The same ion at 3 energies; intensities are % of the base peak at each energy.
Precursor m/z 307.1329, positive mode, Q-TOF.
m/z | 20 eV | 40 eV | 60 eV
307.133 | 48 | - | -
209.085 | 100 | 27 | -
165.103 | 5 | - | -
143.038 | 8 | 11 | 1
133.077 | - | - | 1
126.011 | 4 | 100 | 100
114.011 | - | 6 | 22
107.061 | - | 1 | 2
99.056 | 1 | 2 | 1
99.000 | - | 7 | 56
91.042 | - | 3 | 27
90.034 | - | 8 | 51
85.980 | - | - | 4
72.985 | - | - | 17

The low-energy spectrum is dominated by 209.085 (C11H14ClN2+), the high-energy spectrum by 126.011 (C6H5ClN+).
1. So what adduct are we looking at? [M+H]+
2. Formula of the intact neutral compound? C15H19ClN4O
3. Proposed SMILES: Cn1cc(OC2CCCC2NCc2ccncc2Cl)cn1
